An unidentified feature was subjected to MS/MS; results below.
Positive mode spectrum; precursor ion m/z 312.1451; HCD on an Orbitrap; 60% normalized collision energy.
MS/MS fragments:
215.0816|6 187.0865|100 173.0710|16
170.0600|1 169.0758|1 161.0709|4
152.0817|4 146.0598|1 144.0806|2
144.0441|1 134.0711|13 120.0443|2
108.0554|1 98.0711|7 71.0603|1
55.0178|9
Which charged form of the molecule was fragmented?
[M+H]+
Assign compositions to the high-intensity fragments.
187.0865 C11H11N2O+, 173.0710 C10H9N2O+, 134.0711 C7H8N3+, 98.0711 C4H8N3+, 55.0178 C3H3O+
Composition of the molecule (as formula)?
C16H17N5O2
Total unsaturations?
11
Moieties:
amide; benzene ring; pyrazole; pyrimidine
Proposed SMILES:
Cn1cc(NC(=O)CCCc2nc(=O)c3ccccc3[nH]2)cn1
